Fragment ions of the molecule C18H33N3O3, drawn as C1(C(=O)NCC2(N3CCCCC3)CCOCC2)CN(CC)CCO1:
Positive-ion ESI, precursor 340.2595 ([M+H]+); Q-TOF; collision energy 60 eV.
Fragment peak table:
(84.0816 394) <C5H10N+>|(86.0601 35) <C4H8NO+>|(86.0972 551) <C5H12N+>|(97.0648 66) <C6H9O+>|(114.0920 999) <C6H12NO+>
